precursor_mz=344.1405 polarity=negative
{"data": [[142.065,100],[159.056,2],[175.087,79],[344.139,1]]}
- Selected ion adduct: [M-H]-
- Neutral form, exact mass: 345.1477
- Formula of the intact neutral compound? C21H19N3O2
- From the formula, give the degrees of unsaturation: 14
- Functional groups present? amide, urea, benzene ring
- Can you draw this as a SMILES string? CC(=O)N1CCc2cc(NC(=O)Nc3cccc4ccccc34)ccc21
- Name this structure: 1-(1-acetyl-2,3-dihydroindol-5-yl)-3-naphthalen-1-ylurea
- Instrument: Orbitrap ID-X
- Energy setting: NCE 20
